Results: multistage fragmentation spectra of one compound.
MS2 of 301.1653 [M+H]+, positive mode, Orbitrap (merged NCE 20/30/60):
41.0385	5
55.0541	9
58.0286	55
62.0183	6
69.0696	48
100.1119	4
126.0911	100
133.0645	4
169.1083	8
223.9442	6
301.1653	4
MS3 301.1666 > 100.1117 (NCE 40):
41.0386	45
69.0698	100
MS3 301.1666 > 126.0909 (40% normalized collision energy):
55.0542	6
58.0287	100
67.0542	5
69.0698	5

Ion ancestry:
C16H21N4O2+ -(C10H7N3O2)-> C6H14N+
C16H21N4O2+ -(C9H9N3O)-> C7H12NO+
1. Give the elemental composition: C16H20N4O2
2. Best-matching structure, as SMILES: C1CCCC1N(C)C(=O)NCc1noc(-c2ccccc2)n1
